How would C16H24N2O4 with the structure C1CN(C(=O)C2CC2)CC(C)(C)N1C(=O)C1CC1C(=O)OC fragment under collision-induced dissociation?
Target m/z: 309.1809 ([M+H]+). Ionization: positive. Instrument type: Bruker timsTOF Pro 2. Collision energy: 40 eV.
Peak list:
strong (>30%): 110.061 170.082
medium (5-30%): 95.014 98.096 112.077 126.056 138.056 166.124
Ion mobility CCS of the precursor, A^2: 254.4
